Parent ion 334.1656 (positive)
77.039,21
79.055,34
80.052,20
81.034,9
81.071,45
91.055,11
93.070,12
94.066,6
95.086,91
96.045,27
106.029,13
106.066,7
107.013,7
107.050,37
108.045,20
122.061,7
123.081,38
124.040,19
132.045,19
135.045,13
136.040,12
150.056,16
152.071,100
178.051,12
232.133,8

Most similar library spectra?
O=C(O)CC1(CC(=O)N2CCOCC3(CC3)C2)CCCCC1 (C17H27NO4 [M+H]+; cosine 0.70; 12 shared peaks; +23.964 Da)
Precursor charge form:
[M+H]+
Exact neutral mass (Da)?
333.1576
Chemical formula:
C18H23NO5
Give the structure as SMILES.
O=C(O)CC1(CC(=O)Nc2cccc3c2OCCO3)CCCCC1
Instrument:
Bruker timsTOF Pro 2
Which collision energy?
60 eV
CCS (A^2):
176.2
